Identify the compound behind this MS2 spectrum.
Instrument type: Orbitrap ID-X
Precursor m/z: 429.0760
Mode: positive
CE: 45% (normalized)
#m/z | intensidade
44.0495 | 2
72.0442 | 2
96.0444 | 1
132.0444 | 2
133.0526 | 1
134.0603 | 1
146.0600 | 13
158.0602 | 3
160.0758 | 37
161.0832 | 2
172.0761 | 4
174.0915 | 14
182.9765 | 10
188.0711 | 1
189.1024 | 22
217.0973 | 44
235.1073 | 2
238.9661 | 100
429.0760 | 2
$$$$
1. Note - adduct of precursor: [M+H]+
2. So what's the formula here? C22H18Cl2N2O3
3. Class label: Cytisine and derivatives
4. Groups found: amide; benzene ring; pyridine; piperidine; furan; aryl chloride
5. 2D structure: O=C(c1ccc(-c2c(Cl)cccc2Cl)o1)N1CC2CC(C1)c1cccc(=O)n1C2
